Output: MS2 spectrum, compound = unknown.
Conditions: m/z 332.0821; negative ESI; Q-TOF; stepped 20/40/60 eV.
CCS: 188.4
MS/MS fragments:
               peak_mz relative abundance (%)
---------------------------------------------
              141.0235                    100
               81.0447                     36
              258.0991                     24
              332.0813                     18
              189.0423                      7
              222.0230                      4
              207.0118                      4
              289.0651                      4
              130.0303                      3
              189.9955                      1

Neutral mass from [M-H]-: 332.0821 + 1.0073 = 333.0894 Da.
Tolerance 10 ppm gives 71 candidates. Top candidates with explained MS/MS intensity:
C12H17F2N5S2 +0.1 ppm, 99%
C14H15N5O3S -0.6 ppm, 100%
C9H16ClN9OS +2.0 ppm, 100%
C11H16FN5O4S -4.0 ppm, 99%
C15H16N3O4P +4.6 ppm, 100%
Fragment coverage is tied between C14H15N5O3S and C15H16N3O4P; the assignment is C14H15N5O3S (-0.6 ppm, RDBE 10).
With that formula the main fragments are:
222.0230 C10H8NO3S-, loss of C4H6N4
207.0118 C10H7O3S-, loss of C4H7N5
141.0235 C4H5N4S-, loss of C10H9NO3
130.0303 C8H4NO-, loss of C6H10N4O2S
So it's COC(=O)c1cccc(NC(=O)CSc2nnnn2C2CC2)c1, which fits C14H15N5O3S.
